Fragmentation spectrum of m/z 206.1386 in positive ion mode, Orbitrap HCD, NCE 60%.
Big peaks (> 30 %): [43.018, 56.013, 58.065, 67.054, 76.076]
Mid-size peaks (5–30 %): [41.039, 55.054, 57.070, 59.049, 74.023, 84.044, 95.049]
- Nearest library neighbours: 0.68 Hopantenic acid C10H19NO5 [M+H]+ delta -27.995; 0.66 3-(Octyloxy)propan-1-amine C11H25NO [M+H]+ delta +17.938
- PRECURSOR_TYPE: [M+H]+
- What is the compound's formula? C9H19NO4
- Any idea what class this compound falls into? Fatty Acyls / Fatty amides
- Putative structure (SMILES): CC(C)(CO)C(O)C(=O)NCCCO
